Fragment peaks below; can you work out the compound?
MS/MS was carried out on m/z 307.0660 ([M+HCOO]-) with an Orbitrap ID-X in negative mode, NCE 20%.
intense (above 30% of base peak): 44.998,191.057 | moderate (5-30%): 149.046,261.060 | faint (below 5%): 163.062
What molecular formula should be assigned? C9H9F3N4O2. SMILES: Cn1ncc2c(=O)n(CC(O)C(F)(F)F)cnc21. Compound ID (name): 1-methyl-5-(3,3,3-trifluoro-2-hydroxypropyl)-1H,4H,5H-pyrazolo[3,4-d]pyrimidin-4-one.
